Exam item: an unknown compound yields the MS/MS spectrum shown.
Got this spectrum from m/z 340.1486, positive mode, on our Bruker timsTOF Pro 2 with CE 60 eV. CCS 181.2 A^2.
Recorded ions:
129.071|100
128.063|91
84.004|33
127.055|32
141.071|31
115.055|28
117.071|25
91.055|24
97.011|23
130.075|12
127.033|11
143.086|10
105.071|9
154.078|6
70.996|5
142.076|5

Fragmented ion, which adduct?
[M+H]+
What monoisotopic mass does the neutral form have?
339.1405
Which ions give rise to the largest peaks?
129.071 C10H9+; 128.063 C10H8+; 127.055 C10H7+
Neutral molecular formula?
C19H21N3OS
double_bond_equivalents:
11
What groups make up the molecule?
amide; benzene ring
Inferred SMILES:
O=C(NC1C2CCC1Cc1ccccc1C2)c1snnc1C1CC1
